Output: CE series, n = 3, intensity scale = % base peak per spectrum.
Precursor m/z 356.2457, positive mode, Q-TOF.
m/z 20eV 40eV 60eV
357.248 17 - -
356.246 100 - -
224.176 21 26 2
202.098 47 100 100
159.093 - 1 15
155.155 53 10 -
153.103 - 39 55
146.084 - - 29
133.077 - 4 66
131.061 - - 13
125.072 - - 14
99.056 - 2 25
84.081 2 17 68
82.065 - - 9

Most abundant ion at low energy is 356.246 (C20H30N5O+); at high energy it is 202.098 (C11H12N3O+).
Precursor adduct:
[M+H]+
Key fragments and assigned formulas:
224.176 C12H22N3O+; 202.098 C11H12N3O+; 159.093 C10H11N2+; 155.155 C9H19N2+; 153.103 C8H13N2O+; 146.084 C9H10N2+; 133.077 C8H9N2+; 131.061 C8H7N2+
From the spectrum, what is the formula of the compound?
C20H29N5O
Assigned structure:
n1c(C)n(CCNC(=O)N2CCCC2CN2CCCC2)c2ccccc12
Proper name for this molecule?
N-[2-(2-methyl-1H-1,3-benzodiazol-1-yl)ethyl]-2-[(pyrrolidin-1-yl)methyl]pyrrolidine-1-carboxamide
